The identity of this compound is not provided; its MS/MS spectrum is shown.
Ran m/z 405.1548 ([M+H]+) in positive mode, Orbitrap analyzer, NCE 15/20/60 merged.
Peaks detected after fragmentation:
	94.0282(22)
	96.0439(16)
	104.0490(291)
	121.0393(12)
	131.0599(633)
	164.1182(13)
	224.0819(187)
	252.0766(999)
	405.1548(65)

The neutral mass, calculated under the [M+H]+ assumption, is 405.1548 - 1.0073 = 404.1475 Da.
Candidates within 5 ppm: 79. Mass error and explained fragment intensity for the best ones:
C17H21ClN8O2 -0.2 ppm, 100%
C16H21N8O3P +0.2 ppm, 100%
C17H20F4N4O3 +0.9 ppm, 100%
C22H20N4O4 -2.3 ppm, 100%
Tie-break: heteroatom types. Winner C22H20N4O4 (-2.3 ppm, RDBE 15); runner-up C17H21ClN8O2 needs more element kinds.
Going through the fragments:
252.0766 C14H10N3O2+, loss of C8H11NO2
224.0819 C13H10N3O+, loss of C9H11NO3
104.0490 C7H6N+, loss of C15H15N3O4
Substructures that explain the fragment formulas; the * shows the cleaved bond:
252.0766 *C(=O)Cn1cccc1-c1nnc(-c2ccccc2)o1
224.0819 *Cn1cccc1-c1nnc(-c2ccccc2)o1
Best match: c1cccc(-c2nnc(-c3cccn3CC(=O)Nc3cc(OC)ccc3OC)o2)c1 [C22H20N4O4]
